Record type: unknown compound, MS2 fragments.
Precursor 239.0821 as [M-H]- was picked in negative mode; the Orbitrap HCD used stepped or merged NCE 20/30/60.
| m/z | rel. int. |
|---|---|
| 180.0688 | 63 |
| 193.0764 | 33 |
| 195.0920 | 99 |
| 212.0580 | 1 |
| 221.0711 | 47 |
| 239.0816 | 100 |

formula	C14H12N2O2
smiles	O=C(O)CCc1nccc2c1[nH]c1ccccc12
name	3-(9H-pyrido(3,4-b)indol-1-yl)propanoic acid
